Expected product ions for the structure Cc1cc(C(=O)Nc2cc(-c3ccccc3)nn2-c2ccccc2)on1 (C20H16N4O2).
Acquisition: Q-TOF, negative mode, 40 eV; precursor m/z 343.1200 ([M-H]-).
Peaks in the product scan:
30-100%	258.1034
5-30%	257.0957, 232.0879 [C15H10N3-], 181.0644, 141.0455 [C9H5N2-]
0-5%	246.1042 [C16H12N3-], 184.0520 [C10H6N3O-], 116.0506
Ion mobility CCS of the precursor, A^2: 188.5
